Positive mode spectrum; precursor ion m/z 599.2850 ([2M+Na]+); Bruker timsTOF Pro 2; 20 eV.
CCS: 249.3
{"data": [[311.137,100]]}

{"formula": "C16H20N2O3", "fragments": "311.137 C16H20N2NaO3+"}
